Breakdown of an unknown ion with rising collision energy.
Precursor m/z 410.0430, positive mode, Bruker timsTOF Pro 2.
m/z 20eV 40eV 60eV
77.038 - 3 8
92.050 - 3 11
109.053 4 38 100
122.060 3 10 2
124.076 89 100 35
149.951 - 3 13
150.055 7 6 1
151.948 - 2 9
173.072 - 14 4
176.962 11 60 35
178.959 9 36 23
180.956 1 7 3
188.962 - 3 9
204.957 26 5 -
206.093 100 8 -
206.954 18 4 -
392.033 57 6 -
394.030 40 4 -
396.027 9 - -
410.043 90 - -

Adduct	[M+H]+
Fragments	392.033 C16H12Cl2N5O3+, 206.093 C10H12N3O2+, 176.962 C5H3Cl2N2O+, 124.076 C7H10NO+, 92.050 C6H6N+
Formula	C16H13Cl2N5O4
Smiles	COc1ccccc1NC(=O)Cc1noc(Cn2ncc(Cl)c(Cl)c2=O)n1
Name	2-{5-[(4,5-dichloro-6-oxo-1,6-dihydropyridazin-1-yl)methyl]-1,2,4-oxadiazol-3-yl}-N-(2-methoxyphenyl)acetamide
